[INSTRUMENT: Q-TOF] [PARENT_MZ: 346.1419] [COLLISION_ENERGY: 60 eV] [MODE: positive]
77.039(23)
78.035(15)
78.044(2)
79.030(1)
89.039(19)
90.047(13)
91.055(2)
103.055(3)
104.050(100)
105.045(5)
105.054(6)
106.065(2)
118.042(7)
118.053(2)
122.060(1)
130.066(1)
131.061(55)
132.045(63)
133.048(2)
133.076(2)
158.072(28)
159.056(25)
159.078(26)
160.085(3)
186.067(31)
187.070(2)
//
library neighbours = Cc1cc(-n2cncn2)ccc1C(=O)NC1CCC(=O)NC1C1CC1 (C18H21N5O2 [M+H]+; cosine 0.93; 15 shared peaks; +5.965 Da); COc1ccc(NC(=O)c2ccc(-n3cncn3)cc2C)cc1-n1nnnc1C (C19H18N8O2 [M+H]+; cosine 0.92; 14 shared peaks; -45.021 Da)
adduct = [M+H]+
formula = C18H15N7O
fragments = 186.067 C10H8N3O+; 158.072 C9H8N3+; 132.045 C8H6NO+; 104.050 C7H6N+; 77.039 C6H5+
diagnostic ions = 77.039 = phenyl
rdbe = 15
groups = amide, benzene ring
smiles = Cc1cc(-n2cncn2)ccc1C(=O)Nc1ccc(-n2nccn2)cc1
name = 2-methyl-4-(1H-1,2,4-triazol-1-yl)-N-[4-(2H-1,2,3-triazol-2-yl)phenyl]benzamide
